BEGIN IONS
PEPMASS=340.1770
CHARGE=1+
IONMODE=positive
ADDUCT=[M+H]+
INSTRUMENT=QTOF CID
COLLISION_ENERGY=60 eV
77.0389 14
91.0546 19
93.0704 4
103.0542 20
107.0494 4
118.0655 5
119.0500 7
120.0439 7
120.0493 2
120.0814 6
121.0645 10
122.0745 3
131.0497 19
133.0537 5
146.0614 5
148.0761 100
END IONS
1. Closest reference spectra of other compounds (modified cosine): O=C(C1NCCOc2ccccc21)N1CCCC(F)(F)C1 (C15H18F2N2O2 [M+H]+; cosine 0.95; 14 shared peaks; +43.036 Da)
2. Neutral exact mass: 339.1695
3. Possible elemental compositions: C18H21N5O2 (+0.6 ppm), C12H27Cl2N7 (-2.3 ppm), C11H26FN7S2 (+6.5 ppm), C18H26FNO2S (+8.5 ppm); 31 CHNOPSFCl formulas within 10 ppm
4. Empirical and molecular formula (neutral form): C18H21N5O2
5. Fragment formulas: 148.0761 C9H10NO+, 131.0497 C9H7O+, 121.0645 C8H9O+, 120.0439 C7H6NO+, 119.0500 C8H7O+, 103.0542 C8H7+, 91.0546 C7H7+, 77.0389 C6H5+
6. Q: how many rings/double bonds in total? 11
7. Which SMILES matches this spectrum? O=C(C1NCCOc2ccccc21)N1CCN(c2cnccn2)CC1
